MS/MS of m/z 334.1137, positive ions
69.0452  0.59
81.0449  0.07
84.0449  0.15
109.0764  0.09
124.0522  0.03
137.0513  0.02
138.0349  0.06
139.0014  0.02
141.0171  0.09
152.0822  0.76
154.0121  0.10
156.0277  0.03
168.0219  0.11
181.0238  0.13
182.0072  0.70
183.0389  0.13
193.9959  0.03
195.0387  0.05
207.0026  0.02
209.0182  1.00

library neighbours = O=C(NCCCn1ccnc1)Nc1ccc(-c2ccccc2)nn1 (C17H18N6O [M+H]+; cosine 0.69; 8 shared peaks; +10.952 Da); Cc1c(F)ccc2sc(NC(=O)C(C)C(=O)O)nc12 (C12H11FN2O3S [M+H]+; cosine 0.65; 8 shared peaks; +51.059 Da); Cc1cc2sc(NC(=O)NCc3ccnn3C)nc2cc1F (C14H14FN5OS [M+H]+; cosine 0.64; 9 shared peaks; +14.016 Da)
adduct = [M+H]+
formula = C15H16FN5OS
fragments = 209.0182 C9H6FN2OS+; 183.0389 C8H8FN2S+; 181.0238 C8H6FN2S+; 154.0121 C7H5FNS+; 152.0822 C7H10N3O+; 109.0764 C6H9N2+; 84.0449 C4H6NO+; 69.0452 C3H5N2+
smiles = C(CCn1ccnc1)NC(=O)Nc1nc2cc(F)c(C)cc2s1
instrument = Bruker timsTOF Pro 2
collision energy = 60 eV
ccs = 184.4
